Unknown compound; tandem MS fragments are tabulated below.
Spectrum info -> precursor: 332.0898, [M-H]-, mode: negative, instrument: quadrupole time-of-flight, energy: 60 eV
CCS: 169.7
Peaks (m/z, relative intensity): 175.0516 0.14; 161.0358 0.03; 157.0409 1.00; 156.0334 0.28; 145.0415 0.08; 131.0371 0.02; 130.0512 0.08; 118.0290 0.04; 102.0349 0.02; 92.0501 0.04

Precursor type [M-H]-; M(neutral) = 332.0898 + 1.0073 = 333.0971 Da.
Formula: C15H15N3O6, +3.0 ppm, RDBE 10 (one of 72 candidates at 10 ppm).
Explained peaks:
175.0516 C9H7N2O2-, loss of C6H7NO4
157.0409 C9H5N2O-, loss of C6H9NO5
156.0334 C9H4N2O-, loss of C6H10NO5
145.0415 C8H5N2O-, loss of C7H9NO5
130.0512 C5H8NO3-, loss of C10H6N2O3
Structural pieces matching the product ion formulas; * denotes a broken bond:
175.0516 *Cn1c(=O)[nH]c2ccccc2c1=O
130.0512 *N1CCOCC1C(=O)O
The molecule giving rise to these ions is O=C(O)C1COCCN1C(=O)Cn1c(=O)[nH]c2ccccc2c1=O (C15H15N3O6).
